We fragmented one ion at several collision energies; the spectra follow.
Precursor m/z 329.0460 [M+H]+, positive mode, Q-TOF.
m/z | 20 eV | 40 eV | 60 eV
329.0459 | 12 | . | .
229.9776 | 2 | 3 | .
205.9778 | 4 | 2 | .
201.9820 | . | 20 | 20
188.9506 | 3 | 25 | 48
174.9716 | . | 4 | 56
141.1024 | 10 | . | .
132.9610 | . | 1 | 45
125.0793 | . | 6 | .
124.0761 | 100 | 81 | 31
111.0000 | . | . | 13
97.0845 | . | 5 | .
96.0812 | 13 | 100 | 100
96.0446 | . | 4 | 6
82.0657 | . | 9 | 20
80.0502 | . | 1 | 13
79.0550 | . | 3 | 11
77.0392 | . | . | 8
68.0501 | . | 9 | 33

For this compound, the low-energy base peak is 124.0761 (C7H10NO+) and the high-energy base peak is 96.0812 (C6H10N+).
{"formula": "C14H14Cl2N2O3", "smiles": "O=C(NC1CC(=O)N(C2CC2)C1)c1c(O)cc(Cl)cc1Cl"}
